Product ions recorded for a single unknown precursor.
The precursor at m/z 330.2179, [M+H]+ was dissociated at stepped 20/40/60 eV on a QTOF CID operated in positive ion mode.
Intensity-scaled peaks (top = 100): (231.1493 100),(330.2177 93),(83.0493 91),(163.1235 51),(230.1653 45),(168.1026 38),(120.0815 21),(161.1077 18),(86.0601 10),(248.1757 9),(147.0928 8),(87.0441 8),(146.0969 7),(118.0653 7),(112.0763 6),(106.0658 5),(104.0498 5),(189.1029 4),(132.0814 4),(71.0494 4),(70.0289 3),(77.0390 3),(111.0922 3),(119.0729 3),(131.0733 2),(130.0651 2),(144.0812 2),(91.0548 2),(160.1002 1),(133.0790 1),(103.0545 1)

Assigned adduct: [M+H]+. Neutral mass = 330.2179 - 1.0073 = 329.2106 Da.
Filtering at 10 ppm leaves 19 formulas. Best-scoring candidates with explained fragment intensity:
C19H27N3O2 +0.9 ppm, 100%
C9H25F2N9O2 +2.1 ppm, 56%
C12H24FN9O +5.6 ppm, 88%
C15H23N9 +9.1 ppm, 65%
Assigning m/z 168.1026 as C9H14NO2+ works for C19H27N3O2; the same peak has no subformula in C12H24FN9O.
Top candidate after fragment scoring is C19H27N3O2 at +0.9 ppm with RDBE 8.
Consistent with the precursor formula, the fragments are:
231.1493 C14H19N2O+, loss of C5H9NO
230.1653 C14H20N3+, loss of C5H8O2
168.1026 C9H14NO2+, loss of C10H14N2
163.1235 C10H15N2+, loss of C9H13NO2
161.1077 C10H13N2+, loss of C9H15NO2
120.0815 C8H10N+, loss of C11H18N2O2
83.0493 C5H7O+, loss of C14H21N3O
The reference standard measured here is 2-methyl-N-[4-oxo-4-(4-phenylpiperazin-1-yl)butyl]cyclopropane-1-carboxamide, C19H27N3O2, CC1CC1C(=O)NCCCC(=O)N1CCN(c2ccccc2)CC1.
